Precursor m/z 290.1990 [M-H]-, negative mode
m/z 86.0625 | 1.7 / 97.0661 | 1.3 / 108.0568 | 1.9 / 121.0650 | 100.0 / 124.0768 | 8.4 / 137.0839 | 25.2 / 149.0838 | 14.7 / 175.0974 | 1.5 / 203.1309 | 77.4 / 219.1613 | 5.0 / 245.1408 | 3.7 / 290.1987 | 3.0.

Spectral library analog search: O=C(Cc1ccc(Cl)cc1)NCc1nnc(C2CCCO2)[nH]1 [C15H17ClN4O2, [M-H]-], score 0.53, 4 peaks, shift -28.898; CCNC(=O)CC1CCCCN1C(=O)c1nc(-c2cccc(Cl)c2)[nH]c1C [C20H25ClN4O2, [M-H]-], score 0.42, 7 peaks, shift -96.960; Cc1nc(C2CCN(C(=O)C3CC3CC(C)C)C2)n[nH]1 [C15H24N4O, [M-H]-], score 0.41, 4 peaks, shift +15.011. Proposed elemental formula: C15H25N5O. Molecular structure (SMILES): CCNC(=O)CC1CCCCN1Cc1nc(C2CC2)n[nH]1. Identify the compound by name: 2-{1-[(3-cyclopropyl-1H-1,2,4-triazol-5-yl)methyl]piperidin-2-yl}-N-ethylacetamide. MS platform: Bruker timsTOF Pro 2. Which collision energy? 40 eV. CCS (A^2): 172.5.
